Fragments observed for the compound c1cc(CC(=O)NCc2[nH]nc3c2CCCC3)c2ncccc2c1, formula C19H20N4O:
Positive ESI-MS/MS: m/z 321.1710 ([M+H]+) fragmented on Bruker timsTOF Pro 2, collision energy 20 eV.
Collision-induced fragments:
strong (>30%): 170.060 [C11H8NO+]
medium (5-30%): 135.091 [C8H11N2+] 142.066 [C10H8N+] 304.143 321.173 [C19H21N4O+]
